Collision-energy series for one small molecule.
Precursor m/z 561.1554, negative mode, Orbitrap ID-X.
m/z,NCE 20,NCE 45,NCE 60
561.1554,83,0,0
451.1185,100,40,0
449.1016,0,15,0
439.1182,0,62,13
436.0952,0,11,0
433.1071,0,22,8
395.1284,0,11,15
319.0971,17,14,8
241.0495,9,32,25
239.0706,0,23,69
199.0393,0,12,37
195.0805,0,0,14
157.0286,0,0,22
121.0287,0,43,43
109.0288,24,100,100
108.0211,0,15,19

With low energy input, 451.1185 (C28H19O6-) is the prominent product ion; with high energy input, 109.0288 (C6H5O2-) is.
{"adduct": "[M-H]-", "fragments": "451.1185 C28H19O6-; 449.1016 C28H17O6-; 439.1182 C27H19O6-; 436.0952 C27H16O6-; 433.1071 C28H17O5-; 395.1284 C26H19O4-; 319.0971 C20H15O4-; 241.0495 C14H9O4-", "formula": "C34H26O8", "class": "2-arylbenzofuran flavonoids", "smiles": "CC1=CC2c3c(O)cc(-c4cc5ccc(O)cc5o4)cc3OC3(c4ccc(O)cc4O)Oc4cc(O)ccc4C(C1)C23", "name": "Albanol A"}
